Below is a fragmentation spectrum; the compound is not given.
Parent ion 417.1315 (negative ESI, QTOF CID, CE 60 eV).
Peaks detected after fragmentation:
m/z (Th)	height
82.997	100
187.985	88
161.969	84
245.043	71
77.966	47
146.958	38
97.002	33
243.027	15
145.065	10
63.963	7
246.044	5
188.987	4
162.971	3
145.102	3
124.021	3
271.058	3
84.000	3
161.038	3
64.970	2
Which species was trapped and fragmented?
[M-H]-
Dominant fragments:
187.985 C6H6NO2S2-; 161.969 C4H4NO2S2-; 146.958 C4H3O2S2-; 145.102 C11H13-; 145.065 C10H9O-; 82.997 C4H3S-; 77.966 NO2S-; 63.963 O2S-
Determine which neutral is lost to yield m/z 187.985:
C15H19NO
Best-fit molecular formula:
C21H26N2O3S2
Structure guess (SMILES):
Cc1cc(C)cc(C2(C(=O)N3CCC(NS(=O)(=O)c4cccs4)CC3)CC2)c1
